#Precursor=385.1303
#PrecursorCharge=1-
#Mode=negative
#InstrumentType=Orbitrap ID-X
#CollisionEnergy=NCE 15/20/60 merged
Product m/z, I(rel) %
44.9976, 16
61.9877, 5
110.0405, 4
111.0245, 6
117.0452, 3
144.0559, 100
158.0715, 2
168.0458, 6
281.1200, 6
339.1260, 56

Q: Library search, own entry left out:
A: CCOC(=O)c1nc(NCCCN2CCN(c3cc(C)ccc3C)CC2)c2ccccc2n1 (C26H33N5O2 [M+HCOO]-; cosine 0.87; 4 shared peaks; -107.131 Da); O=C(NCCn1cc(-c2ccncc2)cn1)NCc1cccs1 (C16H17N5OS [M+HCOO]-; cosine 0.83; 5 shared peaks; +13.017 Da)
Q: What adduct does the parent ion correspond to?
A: [M+HCOO]-
Q: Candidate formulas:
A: C11H14F2N10O (+0.3 ppm), C10H21FN6O4S (-2.4 ppm), C18H17FN4O2 (-4.3 ppm); 30 CHNOPSFCl formulas within 5 ppm
Q: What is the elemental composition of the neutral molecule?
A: C18H17FN4O2
Q: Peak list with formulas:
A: 339.1260 C18H16FN4O2-, 144.0559 C8H6N3-
Q: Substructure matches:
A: amide; benzene ring; pyridine; pyrazole; aryl fluoride
Q: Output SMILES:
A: O=C(COc1ccc(F)cc1)NCCn1cc(-c2ccncc2)cn1
Q: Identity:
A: 2-(4-fluorophenoxy)-N-{2-[4-(pyridin-4-yl)-1H-pyrazol-1-yl]ethyl}acetamide
